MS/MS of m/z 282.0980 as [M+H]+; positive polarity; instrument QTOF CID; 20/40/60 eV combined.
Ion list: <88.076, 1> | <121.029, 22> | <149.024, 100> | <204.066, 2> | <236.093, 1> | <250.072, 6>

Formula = C13H15NO6
Smiles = COCCC(NC(=O)c1ccc2c(c1)OCO2)C(=O)O
